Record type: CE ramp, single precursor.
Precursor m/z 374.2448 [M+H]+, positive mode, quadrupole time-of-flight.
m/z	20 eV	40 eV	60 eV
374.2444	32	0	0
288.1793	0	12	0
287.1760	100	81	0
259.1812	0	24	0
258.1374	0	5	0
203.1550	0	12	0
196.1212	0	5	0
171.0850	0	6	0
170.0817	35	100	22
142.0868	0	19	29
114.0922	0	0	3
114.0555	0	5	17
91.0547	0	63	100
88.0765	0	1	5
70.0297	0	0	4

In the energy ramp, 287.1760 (C17H23N2O2+) starts as the base peak and 91.0547 (C7H7+) ends as it.
Fragments	287.1760 C17H23N2O2+, 259.1812 C16H23N2O+, 203.1550 C13H19N2+, 170.0817 C8H12NO3+, 142.0868 C7H12NO2+, 114.0555 C5H8NO2+, 91.0547 C7H7+
Formula	C21H31N3O3
Smiles	CCC1CN(C(=O)CCC(=O)N2CCOCC2)CCN1Cc1ccccc1
Name	1-(4-benzyl-3-ethylpiperazin-1-yl)-4-(morpholin-4-yl)butane-1,4-dione
